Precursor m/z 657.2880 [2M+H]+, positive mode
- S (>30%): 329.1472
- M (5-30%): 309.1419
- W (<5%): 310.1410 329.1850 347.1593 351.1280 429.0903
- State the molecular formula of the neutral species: C16H19F3N2O2
- Identify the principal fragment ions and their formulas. 329.1472 C16H20F3N2O2+
- MS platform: Bruker timsTOF Pro 2
- Which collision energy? 20 eV
- CCS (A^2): 232.0
